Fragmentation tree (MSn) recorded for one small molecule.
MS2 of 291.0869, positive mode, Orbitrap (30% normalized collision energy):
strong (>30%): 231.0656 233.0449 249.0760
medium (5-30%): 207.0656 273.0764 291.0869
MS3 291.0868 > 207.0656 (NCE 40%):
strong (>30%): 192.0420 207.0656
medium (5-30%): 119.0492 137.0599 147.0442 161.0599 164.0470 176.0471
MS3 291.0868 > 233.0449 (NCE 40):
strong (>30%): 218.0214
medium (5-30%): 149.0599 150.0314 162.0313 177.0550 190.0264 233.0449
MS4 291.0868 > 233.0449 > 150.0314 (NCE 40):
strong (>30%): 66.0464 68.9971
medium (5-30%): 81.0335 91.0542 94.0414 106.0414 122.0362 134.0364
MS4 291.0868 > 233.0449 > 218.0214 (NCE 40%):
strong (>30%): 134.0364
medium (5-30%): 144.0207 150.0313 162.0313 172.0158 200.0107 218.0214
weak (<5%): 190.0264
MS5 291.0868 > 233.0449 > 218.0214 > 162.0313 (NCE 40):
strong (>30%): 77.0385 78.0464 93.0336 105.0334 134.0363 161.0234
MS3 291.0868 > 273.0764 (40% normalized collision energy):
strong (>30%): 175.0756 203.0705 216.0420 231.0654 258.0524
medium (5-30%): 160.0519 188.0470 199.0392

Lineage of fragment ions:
C15H15O6+ -(C4H4O2)-> C11H11O4+
C15H15O6+ -(C3H6O)-> C12H9O5+ -(CH3)-> C11H6O5+ -(C2O2)-> C9H6O3+
C15H15O6+ -(H2O)-> C15H13O5+
{"adduct": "[M+H]+", "formula": "C15H14O6", "np_class": "Polyketides; Naphthalenes; Naphthalenes and derivatives", "smiles": "COc1cc(O)cc2cc3c(c(O)c12)C(=O)CC(C)(O)O3", "name": "O8-Demethylfonsecin B"}
